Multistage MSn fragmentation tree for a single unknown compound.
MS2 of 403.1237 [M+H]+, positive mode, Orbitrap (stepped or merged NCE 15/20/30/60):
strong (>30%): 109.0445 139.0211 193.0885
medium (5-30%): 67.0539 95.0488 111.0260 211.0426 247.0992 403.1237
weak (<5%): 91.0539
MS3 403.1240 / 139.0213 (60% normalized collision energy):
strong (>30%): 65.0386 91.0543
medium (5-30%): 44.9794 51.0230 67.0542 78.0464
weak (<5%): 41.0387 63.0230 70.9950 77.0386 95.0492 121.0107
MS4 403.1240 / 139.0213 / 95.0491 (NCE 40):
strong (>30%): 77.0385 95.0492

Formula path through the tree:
C19H20FN4O3S+, minus C12H13FN4O2 gives C7H7OS+, minus CS gives C6H7O+
- Based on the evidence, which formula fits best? C19H19FN4O3S
- Elucidated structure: Cc1ccc(S(=O)(=O)CCC(=O)Nc2ncn(Cc3cccc(F)c3)n2)cc1
- Exam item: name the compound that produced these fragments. N-{1-[(3-fluorophenyl)methyl]-1H-1,2,4-triazol-3-yl}-3-(4-methylbenzenesulfonyl)propanamide
